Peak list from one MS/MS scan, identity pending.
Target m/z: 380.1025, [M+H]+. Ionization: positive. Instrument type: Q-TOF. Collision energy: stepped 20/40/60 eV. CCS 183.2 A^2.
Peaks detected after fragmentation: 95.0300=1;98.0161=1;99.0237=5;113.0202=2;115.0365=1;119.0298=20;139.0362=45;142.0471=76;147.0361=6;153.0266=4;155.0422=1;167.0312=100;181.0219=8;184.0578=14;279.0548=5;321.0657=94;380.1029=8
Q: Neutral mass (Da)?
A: 379.0944
Q: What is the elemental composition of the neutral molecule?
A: C18H13F4N3O2
Q: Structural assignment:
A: O=C(C)NC(Cc1nc(-c2ccc(F)c(F)c2)no1)c1c(F)cccc1F
